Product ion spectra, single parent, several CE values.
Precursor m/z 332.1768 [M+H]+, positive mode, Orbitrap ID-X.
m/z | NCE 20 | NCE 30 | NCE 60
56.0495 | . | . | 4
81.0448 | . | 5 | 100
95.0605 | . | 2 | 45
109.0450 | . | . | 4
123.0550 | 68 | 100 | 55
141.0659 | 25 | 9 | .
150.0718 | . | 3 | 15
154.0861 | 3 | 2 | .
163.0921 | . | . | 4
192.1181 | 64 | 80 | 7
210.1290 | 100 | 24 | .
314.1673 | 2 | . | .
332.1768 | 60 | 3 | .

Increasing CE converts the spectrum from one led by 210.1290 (C12H17FNO+) to one led by 81.0448 (C4H5N2+).
1. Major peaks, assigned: 210.1290 C12H17FNO+; 192.1181 C12H15FN+; 150.0718 C9H9FN+; 123.0550 C6H7N2O+; 95.0605 C5H7N2+; 81.0448 C4H5N2+
2. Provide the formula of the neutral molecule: C18H22FN3O2
3. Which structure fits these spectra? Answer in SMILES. O=C(CCc1cnc[nH]1)N1CCC(O)(Cc2ccccc2F)CC1
